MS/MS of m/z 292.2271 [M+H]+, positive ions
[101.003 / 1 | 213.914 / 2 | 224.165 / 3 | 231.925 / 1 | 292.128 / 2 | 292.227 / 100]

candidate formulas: C18H29NO2 (0.0 ppm), C11H29N7S (-2.4 ppm), C13H30ClN5 (+2.9 ppm), C15H30FNO3 (-3.9 ppm)
formula: C18H29NO2
precursor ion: C18H30NO2+
fragments: 224.165 C13H22NO2+
groups: alcohol, secondary amine, benzene ring
smiles: CC(C)(C)c1ccc(OCC(O)CNC2CCCC2)cc1
instrument: Orbitrap ID-X
collision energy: 20% (normalized)
